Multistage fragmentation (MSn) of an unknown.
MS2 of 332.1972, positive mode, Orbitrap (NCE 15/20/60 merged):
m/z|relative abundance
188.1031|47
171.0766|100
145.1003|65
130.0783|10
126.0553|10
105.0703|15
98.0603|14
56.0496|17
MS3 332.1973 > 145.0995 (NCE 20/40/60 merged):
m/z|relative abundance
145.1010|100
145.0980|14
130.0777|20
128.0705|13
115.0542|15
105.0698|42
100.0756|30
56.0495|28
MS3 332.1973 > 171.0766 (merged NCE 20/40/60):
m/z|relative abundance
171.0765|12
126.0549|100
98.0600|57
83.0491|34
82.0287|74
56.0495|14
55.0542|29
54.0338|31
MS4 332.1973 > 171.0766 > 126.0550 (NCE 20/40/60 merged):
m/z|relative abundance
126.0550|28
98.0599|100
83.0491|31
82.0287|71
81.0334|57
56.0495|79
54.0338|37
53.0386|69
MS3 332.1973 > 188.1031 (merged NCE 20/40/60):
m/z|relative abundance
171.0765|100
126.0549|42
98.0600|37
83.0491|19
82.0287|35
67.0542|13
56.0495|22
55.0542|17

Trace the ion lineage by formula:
C18H26N3O3+ -(C11H15N)-> C7H11N2O3+ -(CH3NO)-> C6H8NO2+
C18H26N3O3+ -(C11H12)-> C7H14N3O3+
adduct: [M+H]+
formula: C18H25N3O3
smiles: Cc1ccc2c(c1)C(NC(=O)NCC1CCC(C(N)=O)O1)C(C)C2
